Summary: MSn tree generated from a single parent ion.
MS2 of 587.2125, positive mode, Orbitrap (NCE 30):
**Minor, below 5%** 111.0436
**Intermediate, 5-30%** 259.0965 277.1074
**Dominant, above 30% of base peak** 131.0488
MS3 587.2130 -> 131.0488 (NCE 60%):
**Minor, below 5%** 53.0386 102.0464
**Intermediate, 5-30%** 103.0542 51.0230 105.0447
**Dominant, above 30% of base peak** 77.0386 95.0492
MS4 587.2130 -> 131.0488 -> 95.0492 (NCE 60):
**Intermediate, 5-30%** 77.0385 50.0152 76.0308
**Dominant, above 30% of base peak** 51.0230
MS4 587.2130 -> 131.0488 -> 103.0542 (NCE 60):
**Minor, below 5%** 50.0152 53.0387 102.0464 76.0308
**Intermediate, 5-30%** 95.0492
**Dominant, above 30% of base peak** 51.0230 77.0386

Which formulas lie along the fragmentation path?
C30H35O12+ -(C21H28O11)-> C9H7O+ -(C3)-> C6H7O+
C30H35O12+ -(C21H28O11)-> C9H7O+ -(CO)-> C8H7+
Precursor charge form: [M+H]+. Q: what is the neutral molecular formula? C30H34O12. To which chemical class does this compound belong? Cinnamic acids and derivatives / Cinnamic acid esters. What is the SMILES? CC1OC(OCC2OC(OC(=O)C=Cc3ccccc3)C(O)C(O)C2O)C(OC(=O)C=Cc2ccccc2)C(O)C1O.
